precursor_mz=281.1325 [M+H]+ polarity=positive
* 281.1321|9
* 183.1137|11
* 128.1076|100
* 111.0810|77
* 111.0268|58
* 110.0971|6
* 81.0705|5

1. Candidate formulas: C7H20N8S2 (0.0 ppm), C14H20N2O2S (+2.4 ppm), C12H25O3PS (-3.5 ppm), C9H21ClN6S (+5.5 ppm); 23 CHNOPSFCl formulas within 10 ppm
2. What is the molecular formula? C14H20N2O2S
3. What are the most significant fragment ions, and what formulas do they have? 128.1076 C7H14NO+, 111.0810 C7H11O+, 111.0268 C6H7S+
4. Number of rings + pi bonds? 6
5. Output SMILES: Cc1csc(CNC(=O)NC2CC23CCOCC3)c1
6. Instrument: Bruker timsTOF Pro 2
7. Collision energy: 20 eV
8. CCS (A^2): 162.2
